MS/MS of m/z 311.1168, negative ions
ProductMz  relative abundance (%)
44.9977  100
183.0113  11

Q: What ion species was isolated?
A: [M+HCOO]-
Q: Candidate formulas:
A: C14H19ClN2O (0.0 ppm), C13H19N2O2P (+0.7 ppm), C9H16F2N4O3 (-1.7 ppm), C10H20FN2O3P (-3.6 ppm), C12H23FOS2 (+4.4 ppm); 8 CHNOPSFCl formulas within 5 ppm
Q: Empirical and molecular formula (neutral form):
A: C14H19ClN2O
Q: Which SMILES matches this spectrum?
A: O=C(NCCc1cccc(Cl)c1)NCC1CCC1
Q: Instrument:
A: Orbitrap ID-X
Q: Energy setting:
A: 60% (normalized)
